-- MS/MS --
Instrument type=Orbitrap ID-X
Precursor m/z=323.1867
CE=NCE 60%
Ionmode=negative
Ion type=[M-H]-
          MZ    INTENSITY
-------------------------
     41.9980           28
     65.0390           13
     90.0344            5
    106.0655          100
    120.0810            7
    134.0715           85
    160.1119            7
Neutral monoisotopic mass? 324.1950
Give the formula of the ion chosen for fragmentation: C19H23N4O-
For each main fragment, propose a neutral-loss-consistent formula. 160.1119 C11H14N-, 134.0715 C7H8N3-, 120.0810 C8H10N-, 106.0655 C7H8N-, 41.9980 CNO-
Class-specific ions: 41.9980 = cyanate
MolecularFormula: C19H24N4O
Number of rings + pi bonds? 10
Please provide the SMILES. CCC(Nc1ccc(C)cc1C)C(=O)NN=Cc1cccc(C)n1
Structure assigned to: 2-(2,4-dimethylanilino)-N'-[(6-methyl-2-pyridinyl)methylene]butanohydrazide
